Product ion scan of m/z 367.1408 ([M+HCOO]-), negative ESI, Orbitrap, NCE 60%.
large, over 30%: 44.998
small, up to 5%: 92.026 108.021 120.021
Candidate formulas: C18H18N4O2 (-1.2 ppm), C13H18F4N4O (+2.9 ppm), C12H24Cl2N6 (-4.2 ppm); 20 CHNOPSFCl formulas within 5 ppm. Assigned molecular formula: C18H18N4O2. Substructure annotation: amide, methoxy, benzene ring, pyridine, pyrazole. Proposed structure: c1nn(C)cc1-c1cncc(CNC(=O)c2ccc(OC)cc2)c1.
